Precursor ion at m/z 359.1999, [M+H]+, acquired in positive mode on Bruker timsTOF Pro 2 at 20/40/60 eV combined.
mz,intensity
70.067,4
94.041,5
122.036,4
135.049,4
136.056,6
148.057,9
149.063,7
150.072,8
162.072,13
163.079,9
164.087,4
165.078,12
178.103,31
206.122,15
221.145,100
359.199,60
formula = C18H23FN6O
rdbe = 10
smiles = CC(NC(=O)c1nccnc1N)c1cc(F)ccc1N1CCN(C)CC1
